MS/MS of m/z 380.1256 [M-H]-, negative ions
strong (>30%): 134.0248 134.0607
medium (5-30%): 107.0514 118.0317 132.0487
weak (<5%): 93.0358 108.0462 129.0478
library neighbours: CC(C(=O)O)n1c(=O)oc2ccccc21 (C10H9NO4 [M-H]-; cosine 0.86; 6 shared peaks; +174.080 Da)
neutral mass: 381.1325
formula: C20H19N3O5
precursor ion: C20H18N3O5-
fragments: 134.0248 C7H4NO2-, 129.0478 C8H5N2-, 118.0317 C7H4NO-, 107.0514 C7H7O-, 93.0358 C6H5O-
rdbe: 13
smiles: NC(=O)C1CN(C(=O)CCCn2c(=O)oc3ccccc32)c2ccccc2O1
instrument: Bruker timsTOF Pro 2
collision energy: 60 eV
ccs: 187.5
